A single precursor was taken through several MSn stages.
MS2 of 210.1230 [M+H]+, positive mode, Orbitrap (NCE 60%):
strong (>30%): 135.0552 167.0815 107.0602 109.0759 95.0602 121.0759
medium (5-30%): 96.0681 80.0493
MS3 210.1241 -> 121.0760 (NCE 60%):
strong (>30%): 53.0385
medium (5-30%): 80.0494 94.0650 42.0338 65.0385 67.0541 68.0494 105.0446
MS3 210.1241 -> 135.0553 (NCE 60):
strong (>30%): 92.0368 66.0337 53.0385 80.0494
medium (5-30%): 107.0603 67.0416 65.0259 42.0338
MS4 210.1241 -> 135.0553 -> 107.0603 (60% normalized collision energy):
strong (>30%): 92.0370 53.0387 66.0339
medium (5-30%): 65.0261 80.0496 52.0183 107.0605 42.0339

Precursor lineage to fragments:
C10H16N3O2+ -(C3H7NO2)-> C7H9N2+
C10H16N3O2+ -(C3H9NO)-> C7H7N2O+ -(CO)-> C6H7N2+
Formula: C10H15N3O2
Smiles: COC(=O)C1CNCC1c1cncn1C
